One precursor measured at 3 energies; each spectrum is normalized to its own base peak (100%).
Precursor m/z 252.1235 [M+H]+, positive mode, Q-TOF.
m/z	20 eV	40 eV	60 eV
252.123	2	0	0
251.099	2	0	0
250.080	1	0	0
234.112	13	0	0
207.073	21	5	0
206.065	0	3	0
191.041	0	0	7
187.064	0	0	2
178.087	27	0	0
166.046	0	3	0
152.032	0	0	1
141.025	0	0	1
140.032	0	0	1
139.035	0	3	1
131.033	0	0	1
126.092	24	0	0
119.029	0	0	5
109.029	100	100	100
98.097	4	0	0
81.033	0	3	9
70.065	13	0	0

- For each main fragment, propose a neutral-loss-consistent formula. 234.112 C13H16NO3+; 178.087 C10H12NO2+; 126.092 C7H12NO+; 109.029 C6H5O2+; 70.065 C4H8N+
- Elemental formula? C13H17NO4
- Resolved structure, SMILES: Cc1ccoc1C(=O)N(CC(C)C(=O)O)C1CC1
